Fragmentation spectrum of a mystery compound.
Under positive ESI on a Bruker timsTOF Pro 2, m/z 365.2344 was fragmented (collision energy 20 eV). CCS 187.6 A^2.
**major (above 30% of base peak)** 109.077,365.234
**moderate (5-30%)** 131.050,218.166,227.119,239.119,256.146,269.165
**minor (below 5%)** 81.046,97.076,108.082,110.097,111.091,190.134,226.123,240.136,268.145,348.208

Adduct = [M+H]+
Formula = C22H28N4O
Name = N-[(1-benzofuran-2-yl)methyl]-N-[(1-ethyl-1H-imidazol-2-yl)methyl]-6-azaspiro[2.5]octan-1-amine
Smiles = CCn1ccnc1CN(Cc1cc2ccccc2o1)C1CC12CCNCC2
